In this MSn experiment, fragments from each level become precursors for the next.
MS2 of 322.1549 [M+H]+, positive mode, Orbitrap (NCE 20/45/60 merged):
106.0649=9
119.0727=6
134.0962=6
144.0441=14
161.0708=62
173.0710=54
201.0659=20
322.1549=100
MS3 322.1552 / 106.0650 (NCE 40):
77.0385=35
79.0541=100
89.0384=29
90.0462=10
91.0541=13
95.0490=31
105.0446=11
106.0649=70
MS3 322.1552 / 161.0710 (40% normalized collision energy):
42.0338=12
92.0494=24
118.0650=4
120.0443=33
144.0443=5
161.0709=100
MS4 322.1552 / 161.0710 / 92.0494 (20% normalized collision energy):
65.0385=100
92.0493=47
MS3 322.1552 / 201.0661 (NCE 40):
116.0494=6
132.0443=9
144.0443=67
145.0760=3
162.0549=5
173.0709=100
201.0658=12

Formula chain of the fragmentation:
C19H20N3O2+, minus C12H12N2O2 gives C7H8N+
C19H20N3O2+, minus C10H11NO gives C9H9N2O+, minus C3H3NO gives C6H6N+
C19H20N3O2+, minus C8H11N gives C11H9N2O2+
- What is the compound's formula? C19H19N3O2
- What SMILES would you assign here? CCc1ccccc1NC(=O)COc1nc(C)nc2ccccc12
